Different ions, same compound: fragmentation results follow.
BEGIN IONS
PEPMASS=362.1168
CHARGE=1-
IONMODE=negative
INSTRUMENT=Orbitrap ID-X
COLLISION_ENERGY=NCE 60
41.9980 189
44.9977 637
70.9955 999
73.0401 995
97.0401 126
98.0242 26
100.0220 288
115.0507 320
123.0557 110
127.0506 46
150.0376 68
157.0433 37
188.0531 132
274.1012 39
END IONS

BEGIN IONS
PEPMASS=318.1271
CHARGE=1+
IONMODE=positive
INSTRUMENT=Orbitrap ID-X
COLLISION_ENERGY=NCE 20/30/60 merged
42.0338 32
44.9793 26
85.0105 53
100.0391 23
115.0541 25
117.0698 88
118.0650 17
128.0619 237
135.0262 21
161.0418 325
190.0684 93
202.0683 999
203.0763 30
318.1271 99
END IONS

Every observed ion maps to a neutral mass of 317.1186 from 362.1168 as [M+HCOO]-, 317.1198 from 318.1271 as [M+H]+.
Q: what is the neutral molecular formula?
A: C16H19N3O2S
Q: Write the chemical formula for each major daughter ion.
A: from the [M+HCOO]- precursor, 188.0531 C11H10NS-, 115.0507 C4H7N2O2-, 100.0220 C4H6NS-, 73.0401 C2H5N2O-, 41.9980 CNO-
Q: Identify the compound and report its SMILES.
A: CC(=O)NCC(=O)NCc1sc(-c2ccccc2C)nc1C
